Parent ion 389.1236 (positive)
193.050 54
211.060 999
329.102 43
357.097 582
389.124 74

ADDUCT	[M+H]+
FORMULA	C20H20O8
NP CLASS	Polyketides > Cyclic polyketides
GROUPS	ester, ketone, methoxy, benzene ring
SMILES	CC=Cc1occ(C(=O)c2c(OC)cc(OC)cc2C(=O)OC)c(=O)c1OC
NAME	3-O-methylfunicone
MAIN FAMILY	Trichocomaceae
INSTRUMENT	Orbitrap ID-X
COLLISION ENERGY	NCE 20%
